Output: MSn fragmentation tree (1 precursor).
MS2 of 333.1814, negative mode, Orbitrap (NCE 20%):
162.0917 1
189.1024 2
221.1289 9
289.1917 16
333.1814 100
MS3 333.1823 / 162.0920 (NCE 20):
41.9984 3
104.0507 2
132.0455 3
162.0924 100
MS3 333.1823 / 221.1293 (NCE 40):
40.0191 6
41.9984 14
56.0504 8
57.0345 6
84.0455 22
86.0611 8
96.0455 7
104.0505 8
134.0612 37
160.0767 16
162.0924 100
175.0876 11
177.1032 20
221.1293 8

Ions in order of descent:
C18H25N2O4-, minus C8H13NO3 gives C10H12NO-
C18H25N2O4-, minus C6H8O2 gives C12H17N2O2-
Selected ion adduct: [M-H]-
Identify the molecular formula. C18H26N2O4
Candidate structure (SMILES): CC(C)C1CN(C(C)C(=O)NCc2ccc(C(=O)O)cc2)CCO1
